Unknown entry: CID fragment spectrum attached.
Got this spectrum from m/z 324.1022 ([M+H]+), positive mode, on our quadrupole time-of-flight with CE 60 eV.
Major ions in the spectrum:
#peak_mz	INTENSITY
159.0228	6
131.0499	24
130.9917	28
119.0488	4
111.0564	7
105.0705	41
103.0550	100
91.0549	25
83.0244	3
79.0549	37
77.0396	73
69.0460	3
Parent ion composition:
C14H18N3O4S+
Assign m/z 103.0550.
C8H7+
Formula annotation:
C14H17N3O4S
rdbe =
8
Structural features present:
carboxylic acid, sulfonamide, benzene ring, pyrazole
Q: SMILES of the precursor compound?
CCn1nccc1S(=O)(=O)NCCc1ccc(C(=O)O)cc1
